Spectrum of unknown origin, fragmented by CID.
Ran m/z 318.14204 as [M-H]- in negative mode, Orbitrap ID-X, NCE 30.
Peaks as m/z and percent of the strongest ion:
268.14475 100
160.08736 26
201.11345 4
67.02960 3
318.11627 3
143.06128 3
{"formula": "C17H19F2N3O", "smiles": "CC(NC(=O)CC1C=CCC1)c1nc2ccccc2n1C(F)F"}
